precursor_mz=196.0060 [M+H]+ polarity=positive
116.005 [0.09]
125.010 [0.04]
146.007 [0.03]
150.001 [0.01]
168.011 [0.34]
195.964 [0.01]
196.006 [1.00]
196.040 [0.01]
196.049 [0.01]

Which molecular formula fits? C8H5NO3S. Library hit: 7-oxo-6H,7H-thieno[2,3-c]pyridine-5-carboxylic acid. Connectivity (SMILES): O=C(O)c1cc2ccsc2c(=O)[nH]1. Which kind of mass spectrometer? Orbitrap ID-X. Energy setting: 20% (normalized).
